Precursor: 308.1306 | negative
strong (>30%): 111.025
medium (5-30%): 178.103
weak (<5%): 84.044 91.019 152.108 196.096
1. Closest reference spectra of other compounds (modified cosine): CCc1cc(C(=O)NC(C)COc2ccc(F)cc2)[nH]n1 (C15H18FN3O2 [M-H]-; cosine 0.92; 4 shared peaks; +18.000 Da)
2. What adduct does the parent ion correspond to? [M-H]-
3. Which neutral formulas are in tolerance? C16H20FNO4 (+0.8 ppm), C14H22F3NOS (+1.5 ppm), C14H20ClN5O (+7.2 ppm), C14H17F2N5O (-7.2 ppm); 30 CHNOPSFCl formulas within 10 ppm
4. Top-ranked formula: C16H20FNO4
5. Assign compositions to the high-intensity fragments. 178.103 C11H13FN-; 152.108 C9H14NO-; 111.025 C6H4FO-
6. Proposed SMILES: CC(C)(Oc1ccc(F)cc1)C(=O)N1CCCC(C(=O)O)C1
7. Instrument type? Bruker timsTOF Pro 2
8. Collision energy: 40 eV
9. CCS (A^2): 184.9
